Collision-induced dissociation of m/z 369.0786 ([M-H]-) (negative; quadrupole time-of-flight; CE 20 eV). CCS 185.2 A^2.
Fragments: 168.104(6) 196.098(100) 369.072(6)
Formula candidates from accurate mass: C12H23Cl2F3N2OS (-0.4 ppm), C15H19ClN4O3S (-2.1 ppm), C17H20Cl2N2O3 (+2.1 ppm), C15H13F3N4O4 (-8.1 ppm), C12H22F4O4S2 (-10.0 ppm); 156 CHNOPSFCl formulas within 10 ppm. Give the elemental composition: C17H20Cl2N2O3. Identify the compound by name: 1-(3,5-dichlorophenyl)-5-oxo-N-[1-(oxolan-2-yl)ethyl]pyrrolidine-3-carboxamide. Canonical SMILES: C1C(=O)N(c2cc(Cl)cc(Cl)c2)CC1C(=O)NC(C)C1CCCO1.
